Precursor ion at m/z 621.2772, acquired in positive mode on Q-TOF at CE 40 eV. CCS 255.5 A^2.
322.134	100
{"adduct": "[2M+Na]+", "neutral_mass": "299.1434", "formula": "C17H18FN3O"}
